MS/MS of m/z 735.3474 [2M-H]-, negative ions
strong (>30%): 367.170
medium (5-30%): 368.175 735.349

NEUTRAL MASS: 368.1770
FORMULA: C18H28N2O4S
INSTRUMENT: Bruker timsTOF Pro 2
COLLISION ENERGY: 20 eV
CCS: 274.2
